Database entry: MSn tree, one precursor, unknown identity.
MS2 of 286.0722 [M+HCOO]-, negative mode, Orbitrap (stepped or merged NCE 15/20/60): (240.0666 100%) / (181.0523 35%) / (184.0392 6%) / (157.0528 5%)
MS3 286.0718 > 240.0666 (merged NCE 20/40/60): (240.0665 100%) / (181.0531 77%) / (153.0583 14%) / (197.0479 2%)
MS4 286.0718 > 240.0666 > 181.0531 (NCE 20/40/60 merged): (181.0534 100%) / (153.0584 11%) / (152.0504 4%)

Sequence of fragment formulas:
C15H12NO5- -(CH2O2)-> C14H10NO3- -(C2H3O2)-> C12H7NO-
Molecular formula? C14H11NO3
Which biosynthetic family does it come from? Alkaloids; Tryptophan alkaloids; Carbazole alkaloids
What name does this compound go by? Clausine E
SMILES: COC(=O)c1cc(O)c2[nH]c3ccccc3c2c1
